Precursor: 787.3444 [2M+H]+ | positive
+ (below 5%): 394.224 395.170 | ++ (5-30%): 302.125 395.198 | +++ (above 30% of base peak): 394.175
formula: C22H23N3O4
precursor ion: C44H47N6O8+
fragments: 394.175 C22H24N3O4+
instrument: Bruker timsTOF Pro 2
collision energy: 40 eV
ccs: 274.1
